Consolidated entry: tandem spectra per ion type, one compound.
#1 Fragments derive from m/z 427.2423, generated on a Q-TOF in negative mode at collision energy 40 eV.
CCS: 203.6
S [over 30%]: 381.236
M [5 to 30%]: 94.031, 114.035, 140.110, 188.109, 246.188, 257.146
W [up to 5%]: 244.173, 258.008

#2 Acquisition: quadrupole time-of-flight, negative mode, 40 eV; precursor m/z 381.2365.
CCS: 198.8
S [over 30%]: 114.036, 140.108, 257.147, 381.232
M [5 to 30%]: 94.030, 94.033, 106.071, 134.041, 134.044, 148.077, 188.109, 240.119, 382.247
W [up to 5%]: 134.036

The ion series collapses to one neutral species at 382.2441 from 427.2423 as [M+HCOO]-; 382.2438 from 381.2365 as [M-H]-.
FORMULA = C21H32F2N2O2
FRAGMENTS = from the [M-H]- precursor, 257.147 C13H19F2N2O-; 188.109 C12H14NO-; 140.108 C8H14NO-; 114.036 C5H5FNO-; 94.030 C5H4NO-
SMILES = CC(C(=O)N1CCCCC12CC(NC(=O)C1(C(F)F)CC1)C2)C1CCCC1
